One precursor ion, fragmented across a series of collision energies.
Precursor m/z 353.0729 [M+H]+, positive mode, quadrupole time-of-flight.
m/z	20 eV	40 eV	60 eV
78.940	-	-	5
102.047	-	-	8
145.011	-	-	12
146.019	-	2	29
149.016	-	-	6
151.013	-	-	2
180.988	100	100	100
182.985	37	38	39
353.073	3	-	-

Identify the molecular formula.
C16H17ClN2O3S
Which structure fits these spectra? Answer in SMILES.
COC(=O)CC1C(=O)NCCN1Cc1sc2ccccc2c1Cl
